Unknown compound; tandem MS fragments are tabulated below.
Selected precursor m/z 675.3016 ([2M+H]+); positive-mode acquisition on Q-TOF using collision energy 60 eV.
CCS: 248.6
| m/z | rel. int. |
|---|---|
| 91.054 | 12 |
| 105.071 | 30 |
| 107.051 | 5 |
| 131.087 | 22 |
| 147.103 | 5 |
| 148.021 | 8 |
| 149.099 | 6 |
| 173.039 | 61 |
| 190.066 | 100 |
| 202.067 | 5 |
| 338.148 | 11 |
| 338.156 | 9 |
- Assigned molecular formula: C16H23N3O3S
- What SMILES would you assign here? CC(c1ccccc1)C(CO)NS(=O)(=O)c1cn(C(C)C)cn1
